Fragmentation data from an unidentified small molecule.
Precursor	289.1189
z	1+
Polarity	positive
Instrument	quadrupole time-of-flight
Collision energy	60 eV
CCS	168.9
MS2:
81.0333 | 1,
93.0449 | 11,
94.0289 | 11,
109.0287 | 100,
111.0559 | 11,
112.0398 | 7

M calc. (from [M+H]+): 289.1189 - 1.0073 = 288.1116 Da
Exam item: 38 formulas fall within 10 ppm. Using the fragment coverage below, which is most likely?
C8H16N8O2S -0.2 ppm, 100%
C12H17FN2O5 -1.8 ppm, 100%
C15H16N2O4 +2.1 ppm, 100%
C10H17ClN6O2 +5.1 ppm, 100%
Parsimony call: C15H16N2O4 (+2.1 ppm, RDBE 9) beats C8H16N8O2S, which covers the fragments equally but needs more heteroatom kinds.
What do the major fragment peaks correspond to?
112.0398 C5H6NO2+, loss of C10H11NO2
111.0559 C5H7N2O+, loss of C10H10O3
109.0287 C6H5O2+, loss of C9H12N2O2
94.0289 C5H4NO+, loss of C10H13NO3
93.0449 C5H5N2+, loss of C10H12O4
Give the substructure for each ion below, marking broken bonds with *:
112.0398 *NC(=O)c1ccoc1*
111.0559 *Nc1ccnc(O*)c1
109.0287 *C(=O)c1ccoc1C
94.0289 *Oc1cc(*)ccn1
Compound: Cc1occc1C(=O)Nc1ccnc(OC2CCOC2)c1; Formula: C15H16N2O4
